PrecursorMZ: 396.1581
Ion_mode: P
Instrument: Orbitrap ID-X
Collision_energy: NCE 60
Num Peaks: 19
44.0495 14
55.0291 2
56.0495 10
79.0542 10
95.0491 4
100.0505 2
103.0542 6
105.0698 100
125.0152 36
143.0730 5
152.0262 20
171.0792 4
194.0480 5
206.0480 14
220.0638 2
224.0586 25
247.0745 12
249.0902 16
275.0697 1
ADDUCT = [M+H]+
FORMULA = C21H22ClN5O
SMILES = CC(NC(=O)N1CCn2c(Cc3ccccc3Cl)nnc2C1)c1ccccc1
